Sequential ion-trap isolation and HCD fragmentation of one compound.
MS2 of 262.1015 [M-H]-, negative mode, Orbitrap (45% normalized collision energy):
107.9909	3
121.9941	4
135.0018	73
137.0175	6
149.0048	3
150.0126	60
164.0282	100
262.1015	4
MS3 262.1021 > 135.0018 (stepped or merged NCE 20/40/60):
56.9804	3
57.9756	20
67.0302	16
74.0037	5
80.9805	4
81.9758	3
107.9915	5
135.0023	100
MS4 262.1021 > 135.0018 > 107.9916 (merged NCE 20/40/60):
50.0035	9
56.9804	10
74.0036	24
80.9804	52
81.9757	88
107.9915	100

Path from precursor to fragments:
C13H16N3OS- -(C7H13NO)-> C6H3N2S- -(CHN)-> C5H2NS-
Empirical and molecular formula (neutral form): C13H17N3OS. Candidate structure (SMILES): OC1(CNc2ncnc3sccc23)CCCCC1.
